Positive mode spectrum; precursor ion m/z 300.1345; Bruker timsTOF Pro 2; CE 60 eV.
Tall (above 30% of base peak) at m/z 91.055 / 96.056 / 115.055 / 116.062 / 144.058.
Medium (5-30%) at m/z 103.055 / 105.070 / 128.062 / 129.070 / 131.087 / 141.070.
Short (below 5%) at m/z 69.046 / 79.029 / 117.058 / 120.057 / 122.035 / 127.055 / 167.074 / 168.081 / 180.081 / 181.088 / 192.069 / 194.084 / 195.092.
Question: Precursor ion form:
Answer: [M+H]+
Question: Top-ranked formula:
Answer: C16H17N3O3
Question: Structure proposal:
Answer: Cc1ccccc1C1CC1C(=O)Nc1ccn(CC(=O)O)n1
